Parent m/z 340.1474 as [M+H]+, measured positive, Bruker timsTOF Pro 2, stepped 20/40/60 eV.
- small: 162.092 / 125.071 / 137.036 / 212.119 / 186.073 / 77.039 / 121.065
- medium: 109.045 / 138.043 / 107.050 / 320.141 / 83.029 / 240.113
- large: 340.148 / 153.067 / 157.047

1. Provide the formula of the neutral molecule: C16H19F2N3O3
2. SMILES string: COc1c(C(=O)N(C)Cc2cccc(OC(F)F)c2)c(C)nn1C
